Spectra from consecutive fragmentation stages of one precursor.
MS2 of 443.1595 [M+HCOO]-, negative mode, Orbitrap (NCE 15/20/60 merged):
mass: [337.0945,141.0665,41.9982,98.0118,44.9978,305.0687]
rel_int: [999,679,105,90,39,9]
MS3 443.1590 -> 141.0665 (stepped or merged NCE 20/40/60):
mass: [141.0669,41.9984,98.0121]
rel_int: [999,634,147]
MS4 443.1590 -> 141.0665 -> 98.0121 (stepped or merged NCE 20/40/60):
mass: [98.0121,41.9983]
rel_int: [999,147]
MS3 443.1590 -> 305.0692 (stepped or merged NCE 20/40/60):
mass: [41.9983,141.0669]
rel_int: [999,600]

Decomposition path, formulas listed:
C20H28ClN2O7- -(C14H19ClO5)-> C6H9N2O2- -(C3H7)-> C3H2N2O2-
C20H28ClN2O7- -(C5H14O4)-> C15H14ClN2O3-
Question: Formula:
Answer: C19H27ClN2O5
Question: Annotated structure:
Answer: COC(=O)CC(NC(=O)C(NC(=O)OC(C)C)C(C)C)c1ccc(Cl)cc1
Question: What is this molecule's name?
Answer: (S,S)-Valifenalate
